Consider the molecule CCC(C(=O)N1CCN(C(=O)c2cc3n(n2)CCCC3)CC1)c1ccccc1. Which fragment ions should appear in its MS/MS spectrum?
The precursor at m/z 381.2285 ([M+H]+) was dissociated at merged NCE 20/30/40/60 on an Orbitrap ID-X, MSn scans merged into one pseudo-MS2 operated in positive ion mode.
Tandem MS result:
high [> 30 %]: 149.0708, 167.0814, 235.1554, 381.2285
mid [5–30 %]: 53.0021, 79.0177, 91.0540, 119.0853
